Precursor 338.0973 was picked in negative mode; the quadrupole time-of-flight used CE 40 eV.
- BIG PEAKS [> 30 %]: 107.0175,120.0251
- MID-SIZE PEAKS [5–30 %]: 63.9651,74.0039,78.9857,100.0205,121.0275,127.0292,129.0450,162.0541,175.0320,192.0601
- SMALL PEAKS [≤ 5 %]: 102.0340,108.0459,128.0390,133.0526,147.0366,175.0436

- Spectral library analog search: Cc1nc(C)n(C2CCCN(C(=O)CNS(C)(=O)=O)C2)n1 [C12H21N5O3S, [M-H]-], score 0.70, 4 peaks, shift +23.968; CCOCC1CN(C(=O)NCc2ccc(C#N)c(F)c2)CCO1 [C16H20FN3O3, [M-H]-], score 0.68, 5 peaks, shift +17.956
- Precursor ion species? [M-H]-
- Give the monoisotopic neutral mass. 339.1053
- What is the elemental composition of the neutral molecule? C15H18FN3O3S
- Major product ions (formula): 175.0320 C9H4FN2O-, 129.0450 C8H5N2-, 127.0292 C8H3N2-, 120.0251 C7H3FN-, 108.0459 C6H6NO-, 107.0175 C3H7O2S-, 102.0340 C7H4N-, 78.9857 CH3O2S-
- In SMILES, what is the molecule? CC1CCC(NC(=O)NCc2ccc(C#N)c(F)c2)CS1(=O)=O
- Molecule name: 1-[(4-cyano-3-fluorophenyl)methyl]-3-(6-methyl-1,1-dioxo-1lambda6-thian-3-yl)urea
